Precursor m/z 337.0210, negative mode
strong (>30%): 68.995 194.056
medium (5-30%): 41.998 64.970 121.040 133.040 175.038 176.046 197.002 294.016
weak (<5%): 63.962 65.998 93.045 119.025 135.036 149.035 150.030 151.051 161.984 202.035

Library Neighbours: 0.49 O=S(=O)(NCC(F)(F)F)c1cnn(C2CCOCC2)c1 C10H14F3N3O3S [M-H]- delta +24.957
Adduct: [M-H]-
Formula: C10H9F3N4O4S
Fragments: 176.046 C8H6N3O2-; 68.995 CF3-; 64.970 HO2S-; 63.962 O2S-; 41.998 CNO-
Diagnostic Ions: 41.998 = cyanate
Groups: sulfonamide; pyridine; pyrimidine; trifluoromethyl
Smiles: Cn1c(=O)[nH]c(=O)c2cc(S(=O)(=O)NCC(F)(F)F)cnc21
Instrument: Orbitrap ID-X
Collision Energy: NCE 60%
